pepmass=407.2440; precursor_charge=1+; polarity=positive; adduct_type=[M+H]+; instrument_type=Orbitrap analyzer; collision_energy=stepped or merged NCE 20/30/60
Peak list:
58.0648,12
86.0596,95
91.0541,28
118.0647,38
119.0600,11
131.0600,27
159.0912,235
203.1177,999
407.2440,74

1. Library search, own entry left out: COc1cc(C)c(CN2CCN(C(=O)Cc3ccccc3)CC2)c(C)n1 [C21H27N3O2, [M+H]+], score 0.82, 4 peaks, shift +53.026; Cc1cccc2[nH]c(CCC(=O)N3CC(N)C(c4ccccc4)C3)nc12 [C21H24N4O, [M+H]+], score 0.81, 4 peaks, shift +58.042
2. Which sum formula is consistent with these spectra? C24H30N4O2
3. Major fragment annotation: 203.1177 C12H15N2O+; 159.0912 C10H11N2+; 118.0647 C8H8N+; 86.0596 C4H8NO+
4. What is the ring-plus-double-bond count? 12
5. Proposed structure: c1cc(C)ccc1N=C(C(=Nc1ccc(C)cc1)N1CCOCC1)N1CCOCC1
6. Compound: 4-methyl-N-{2-[(4-methylphenyl)imino]-1,2-dimorpholin-4-ylethylidene}aniline
